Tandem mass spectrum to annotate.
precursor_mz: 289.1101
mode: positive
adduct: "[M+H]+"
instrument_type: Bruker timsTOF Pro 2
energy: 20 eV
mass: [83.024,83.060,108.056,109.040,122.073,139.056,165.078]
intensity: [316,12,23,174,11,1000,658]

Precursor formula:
C14H14FN4O2+
Fragment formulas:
139.056 C8H8FO+; 83.024 C3H3N2O+
m/z 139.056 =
C8H8FO+
Formula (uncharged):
C14H13FN4O2
Substructure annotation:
methoxy, benzene ring, pyrazole, aryl fluoride
Proposed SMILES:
COC(c1ccc(F)cc1)c1noc(-c2ccnn2C)n1
Which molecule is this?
3-[(4-fluorophenyl)(methoxy)methyl]-5-(1-methyl-1H-pyrazol-5-yl)-1,2,4-oxadiazole
